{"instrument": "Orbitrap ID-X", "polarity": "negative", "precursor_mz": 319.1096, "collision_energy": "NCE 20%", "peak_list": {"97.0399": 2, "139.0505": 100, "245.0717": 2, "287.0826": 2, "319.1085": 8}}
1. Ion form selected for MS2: [M-H]-
2. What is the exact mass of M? 320.1172
3. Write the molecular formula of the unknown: C16H17FN2O4
4. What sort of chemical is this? Benzenoids > Benzene and substituted derivatives > Halobenzenes
5. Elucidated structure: c1(F)cccc(C2c3c([nH][nH]c3=O)CC(C)(O)C2C(=O)OC)c1
